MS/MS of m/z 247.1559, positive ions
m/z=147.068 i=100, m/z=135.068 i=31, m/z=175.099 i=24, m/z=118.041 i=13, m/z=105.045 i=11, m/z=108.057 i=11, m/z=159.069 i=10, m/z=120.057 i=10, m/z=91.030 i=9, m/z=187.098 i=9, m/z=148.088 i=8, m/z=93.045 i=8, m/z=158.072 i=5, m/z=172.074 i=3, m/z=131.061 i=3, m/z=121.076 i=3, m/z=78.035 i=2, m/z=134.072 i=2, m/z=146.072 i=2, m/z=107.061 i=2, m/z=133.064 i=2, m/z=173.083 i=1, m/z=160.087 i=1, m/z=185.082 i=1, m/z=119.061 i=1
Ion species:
[M+H]+
Monoisotopic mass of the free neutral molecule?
246.1481
Neutral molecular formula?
C13H18N4O
Looking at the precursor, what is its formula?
C13H19N4O+
What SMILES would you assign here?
Cc1cc(C#N)nc(N(CCCCO)C2CC2)n1
Instrument:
Bruker timsTOF Pro 2
CE:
40 eV
CCS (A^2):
155.9
